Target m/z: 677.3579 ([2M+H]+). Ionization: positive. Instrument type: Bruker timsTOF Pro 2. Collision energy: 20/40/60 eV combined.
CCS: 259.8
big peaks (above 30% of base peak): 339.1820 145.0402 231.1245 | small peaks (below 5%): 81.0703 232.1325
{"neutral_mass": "338.1743", "formula": "C19H22N4O2", "fragments": "339.1820 C19H23N4O2+; 231.1245 C12H15N4O+; 145.0402 C8H5N2O+; 81.0703 C6H9+", "groups": "amide, benzene ring, piperazine, imidazole", "smiles": "c1nc2cc(C(=O)N3CCN(C(=O)C4CC=CCC4)CC3)ccc2[nH]1"}
